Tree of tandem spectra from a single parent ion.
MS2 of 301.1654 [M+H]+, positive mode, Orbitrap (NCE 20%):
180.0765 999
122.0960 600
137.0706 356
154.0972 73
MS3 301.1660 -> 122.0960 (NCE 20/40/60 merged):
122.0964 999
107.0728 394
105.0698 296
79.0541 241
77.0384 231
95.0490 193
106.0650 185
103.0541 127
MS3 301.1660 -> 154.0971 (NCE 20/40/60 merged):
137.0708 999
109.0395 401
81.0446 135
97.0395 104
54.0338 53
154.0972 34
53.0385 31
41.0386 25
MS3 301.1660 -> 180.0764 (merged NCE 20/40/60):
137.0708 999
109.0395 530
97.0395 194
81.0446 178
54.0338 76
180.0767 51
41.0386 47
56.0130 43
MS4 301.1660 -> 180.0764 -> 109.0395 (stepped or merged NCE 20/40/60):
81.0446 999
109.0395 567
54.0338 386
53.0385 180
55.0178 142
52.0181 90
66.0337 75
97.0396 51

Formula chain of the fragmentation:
C16H21N4O2+ -(C8H9N3O2)-> C8H12N+
C16H21N4O2+ -(C9H9NO)-> C7H12N3O+
C16H21N4O2+ -(C8H11N)-> C8H10N3O2+ -(C3H5NO)-> C5H5N2O+
Determine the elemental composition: C16H20N4O2. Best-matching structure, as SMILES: C(CNC(=O)Nc1ccc(C)cc1C)Cn1ncccc1=O.
